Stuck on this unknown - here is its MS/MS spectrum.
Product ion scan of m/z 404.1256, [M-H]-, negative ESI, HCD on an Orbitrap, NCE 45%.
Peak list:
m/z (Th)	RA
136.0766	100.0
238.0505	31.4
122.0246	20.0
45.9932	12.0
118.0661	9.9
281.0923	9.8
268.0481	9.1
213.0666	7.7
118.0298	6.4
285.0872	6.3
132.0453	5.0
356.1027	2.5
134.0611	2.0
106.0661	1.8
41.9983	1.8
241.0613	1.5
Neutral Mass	405.1325
Precursor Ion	C22H18N3O5-
Fragments	238.0505 C14H8NO3-; 136.0766 C8H10NO-; 122.0246 C6H4NO2-
Formula	C22H19N3O5
Rdbe	15
Class	Benzene and substituted derivatives / Anilides
Groups	amide; alcohol; nitro; benzene ring
Smiles	O=C(Nc1ccccc1C(=O)Nc1ccc(CCO)cc1)c1ccc([N+](=O)[O-])cc1
